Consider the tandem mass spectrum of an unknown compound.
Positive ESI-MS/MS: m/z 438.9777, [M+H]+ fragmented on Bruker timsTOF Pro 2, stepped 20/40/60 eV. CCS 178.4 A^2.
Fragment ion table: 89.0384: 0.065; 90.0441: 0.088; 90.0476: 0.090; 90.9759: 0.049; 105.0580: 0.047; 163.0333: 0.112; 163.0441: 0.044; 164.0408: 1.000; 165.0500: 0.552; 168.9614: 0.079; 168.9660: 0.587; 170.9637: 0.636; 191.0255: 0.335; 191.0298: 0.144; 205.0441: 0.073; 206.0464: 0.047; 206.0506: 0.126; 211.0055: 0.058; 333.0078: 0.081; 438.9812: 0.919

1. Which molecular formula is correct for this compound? C17H15BrN2O3S2
2. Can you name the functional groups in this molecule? amide; benzene ring; thiazole; aryl bromide
3. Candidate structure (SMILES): Cc1cccc2sc(NC(=O)CS(=O)(=O)Cc3cccc(Br)c3)nc12
